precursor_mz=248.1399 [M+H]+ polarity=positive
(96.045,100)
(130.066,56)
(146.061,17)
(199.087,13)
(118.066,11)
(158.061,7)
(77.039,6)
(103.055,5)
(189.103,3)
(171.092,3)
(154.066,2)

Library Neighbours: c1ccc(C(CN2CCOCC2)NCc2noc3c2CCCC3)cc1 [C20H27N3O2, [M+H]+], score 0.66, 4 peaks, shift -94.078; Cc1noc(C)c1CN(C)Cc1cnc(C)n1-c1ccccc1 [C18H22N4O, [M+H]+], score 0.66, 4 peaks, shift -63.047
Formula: C13H17N3O2
Fragments: 146.061 C9H8NO+; 130.066 C9H8N+; 96.045 C5H6NO+
Diagnostic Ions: 77.039 = phenyl
Name: N-methyl-2-[(1-methyl-2-oxopyrrolidin-3-yl)amino]benzamide
Smiles: CN1CCC(Nc2ccccc2C(=O)NC)C1=O
Instrument: Bruker timsTOF Pro 2
Collision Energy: 40 eV
Ccs: 153.9
